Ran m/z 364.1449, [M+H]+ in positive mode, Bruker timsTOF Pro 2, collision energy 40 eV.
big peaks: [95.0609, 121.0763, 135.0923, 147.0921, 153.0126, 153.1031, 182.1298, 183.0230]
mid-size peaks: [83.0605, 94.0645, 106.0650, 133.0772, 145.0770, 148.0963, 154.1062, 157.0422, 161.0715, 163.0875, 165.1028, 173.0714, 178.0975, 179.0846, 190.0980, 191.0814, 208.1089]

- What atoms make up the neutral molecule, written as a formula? C16H21N5O3S
- Translate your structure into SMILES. Cn1cc(C2CN(C(=O)Nc3nc4c(s3)COCC4)CC2CO)cn1
